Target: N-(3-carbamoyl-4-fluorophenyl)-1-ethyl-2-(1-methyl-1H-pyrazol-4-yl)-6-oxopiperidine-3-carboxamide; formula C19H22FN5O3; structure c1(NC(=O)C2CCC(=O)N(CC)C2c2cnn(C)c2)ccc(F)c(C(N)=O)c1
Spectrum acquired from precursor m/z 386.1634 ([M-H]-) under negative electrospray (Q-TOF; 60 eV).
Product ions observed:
90.034:51 (C6H4N-)
98.060:209 (C5H8NO-)
110.040:999 (C6H5FN-)
112.077:86 (C6H10NO-)
136.018:93
137.041:78
138.057:91
148.051:58 (C7H6N3O-)
153.047:451 (C7H6FN2O-)
161.070:494 (C9H9N2O-)
188.053:55 (C11H7FNO-)
287.092:142
CCS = 199.6
